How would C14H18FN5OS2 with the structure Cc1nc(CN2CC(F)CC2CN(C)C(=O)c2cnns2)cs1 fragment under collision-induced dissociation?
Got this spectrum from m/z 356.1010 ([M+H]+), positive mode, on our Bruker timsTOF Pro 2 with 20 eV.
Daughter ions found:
112.022 (84, C5H6NS+), 155.064 (11), 171.093 (28, C8H12FN2O+), 183.059 (12), 183.093 (50), 185.108 (8), 191.064 (11, C10H11N2S+), 193.079 (9, C10H13N2S+), 195.059 (14, C9H11N2OS+), 195.989 (9), 198.005 (8), 213.086 (62, C10H14FN2S+), 215.065 (57, C9H12FN2OS+), 216.073 (49), 268.129 (14), 274.101 (17), 294.107 (10), 308.089 (16), 328.095 (29), 356.101 (100, C14H19FN5OS2+)
